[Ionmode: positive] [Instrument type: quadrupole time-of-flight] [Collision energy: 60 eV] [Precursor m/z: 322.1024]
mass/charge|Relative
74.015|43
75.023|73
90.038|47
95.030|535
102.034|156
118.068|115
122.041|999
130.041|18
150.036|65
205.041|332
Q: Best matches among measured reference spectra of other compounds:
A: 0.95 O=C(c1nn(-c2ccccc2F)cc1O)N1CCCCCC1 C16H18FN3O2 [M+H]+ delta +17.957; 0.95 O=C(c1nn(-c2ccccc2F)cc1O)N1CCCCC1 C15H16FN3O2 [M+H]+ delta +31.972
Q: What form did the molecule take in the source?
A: [M+H]+
Q: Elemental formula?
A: C15H16FN3O2S
Q: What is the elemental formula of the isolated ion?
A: C15H17FN3O2S+
Q: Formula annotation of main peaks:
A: 205.041 C10H6FN2O2+; 118.068 C5H12NS+; 95.030 C6H4F+; 90.038 C3H8NS+; 75.023 C6H3+
Q: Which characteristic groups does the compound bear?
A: amide; thioether; benzene ring; pyrazole; aryl fluoride
Q: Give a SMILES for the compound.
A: O=C(c1nn(-c2ccccc2F)cc1O)N1CCCSCC1
Q: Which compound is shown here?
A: 1-(2-fluorophenyl)-3-(1,4-thiazepane-4-carbonyl)-1H-pyrazol-4-ol
